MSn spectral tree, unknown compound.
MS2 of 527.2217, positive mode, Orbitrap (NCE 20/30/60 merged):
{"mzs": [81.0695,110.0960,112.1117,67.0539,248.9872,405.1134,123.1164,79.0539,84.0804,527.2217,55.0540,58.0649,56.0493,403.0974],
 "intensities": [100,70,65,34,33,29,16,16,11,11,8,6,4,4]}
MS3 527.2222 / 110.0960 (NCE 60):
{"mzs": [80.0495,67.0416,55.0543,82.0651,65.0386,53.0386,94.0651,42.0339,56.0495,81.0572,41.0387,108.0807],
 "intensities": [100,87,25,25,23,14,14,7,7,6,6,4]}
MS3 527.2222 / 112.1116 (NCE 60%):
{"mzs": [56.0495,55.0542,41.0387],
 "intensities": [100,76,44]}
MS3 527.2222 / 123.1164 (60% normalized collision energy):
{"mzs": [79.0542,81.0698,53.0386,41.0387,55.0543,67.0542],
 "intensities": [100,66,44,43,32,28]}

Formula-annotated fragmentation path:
C30H37Cl2N2O2+, minus C23H25Cl2NO2 gives C7H12N+
C30H37Cl2N2O2+, minus C23H23Cl2NO2 gives C7H14N+
C30H37Cl2N2O2+, minus C21H22Cl2N2O2 gives C9H15+
What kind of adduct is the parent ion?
[M]+
Identify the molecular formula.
C30H37Cl2N2O2+
Molecule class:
Benzopyrans / 1-benzopyrans
Proposed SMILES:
CC[N+]1(CC2=CCCCCCC2)CCC(NC(=O)C2c3cc(Cl)ccc3Oc3ccc(Cl)cc32)CC1
